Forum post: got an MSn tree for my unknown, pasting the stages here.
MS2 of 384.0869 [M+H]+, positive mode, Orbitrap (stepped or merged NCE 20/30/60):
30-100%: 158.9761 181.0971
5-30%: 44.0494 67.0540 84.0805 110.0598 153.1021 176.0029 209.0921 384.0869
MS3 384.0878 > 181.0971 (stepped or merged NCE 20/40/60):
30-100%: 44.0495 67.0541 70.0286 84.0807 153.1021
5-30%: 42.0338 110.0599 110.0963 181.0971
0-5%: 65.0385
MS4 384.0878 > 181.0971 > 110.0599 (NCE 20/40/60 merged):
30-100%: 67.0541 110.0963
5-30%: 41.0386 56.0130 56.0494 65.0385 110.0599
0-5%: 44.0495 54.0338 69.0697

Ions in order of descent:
C17H20Cl2N3O3+ -(C8H7Cl2NO)-> C9H13N2O2+ -(C3H5NO)-> C6H8NO+
FORMULA: C17H19Cl2N3O3
SMILES: CC(C(=O)NCc1ccc(Cl)cc1Cl)N1C(=O)NC2(CCCC2)C1=O
